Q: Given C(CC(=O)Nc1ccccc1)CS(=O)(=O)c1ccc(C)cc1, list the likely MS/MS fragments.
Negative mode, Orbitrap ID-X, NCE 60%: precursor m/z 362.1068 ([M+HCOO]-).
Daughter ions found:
ms2 = [
    (155.0163,1.00),
    (44.9976,0.44),
    (63.9618,0.43),
    (91.0546,0.22),
    (107.0496,0.06)
]
